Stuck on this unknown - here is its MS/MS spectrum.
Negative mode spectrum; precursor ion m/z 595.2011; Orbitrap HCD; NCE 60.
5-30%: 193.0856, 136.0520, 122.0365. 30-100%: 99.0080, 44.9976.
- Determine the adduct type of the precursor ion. [M+HCOO]-
- What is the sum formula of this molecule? C27H34O12
- Can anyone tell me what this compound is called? Tracheloside
- Compound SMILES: COc1ccc(CC2COC(=O)C2(O)Cc2ccc(OC3OC(CO)C(O)C(O)C3O)c(OC)c2)cc1OC
- Taxonomic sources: Trachelospermum asiaticum, Carthamus tinctorius, Trachelospermum jasminoides, Trachelospermum axillare and 1 more
